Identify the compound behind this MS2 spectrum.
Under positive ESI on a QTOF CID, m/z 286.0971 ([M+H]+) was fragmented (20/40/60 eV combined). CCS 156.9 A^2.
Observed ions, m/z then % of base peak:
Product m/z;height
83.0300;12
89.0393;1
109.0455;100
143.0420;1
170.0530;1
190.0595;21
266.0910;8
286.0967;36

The [M+H]+ assignment implies a neutral mass of 286.0971 - 1.0073 = 285.0898 Da.
Formula: C13H11F4N3, +3.2 ppm, RDBE 8 (one of 32 candidates at 10 ppm).
Which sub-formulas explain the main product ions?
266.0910 C13H11F3N3+, loss of hydrogen fluoride (FH)
190.0595 C7H7F3N3+, loss of C6H5F
109.0455 C7H6F+, loss of C6H6F3N3; fluorobenzyl
Annotated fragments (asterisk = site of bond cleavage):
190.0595 *CNc1nc(C)cc(C(F)(F)F)n1
109.0455 *Cc1ccc(F)cc1
Top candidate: N-[(4-fluorophenyl)methyl]-4-methyl-6-(trifluoromethyl)pyrimidin-2-amine, C13H11F4N3, SMILES Cc1cc(C(F)(F)F)nc(NCc2ccc(F)cc2)n1
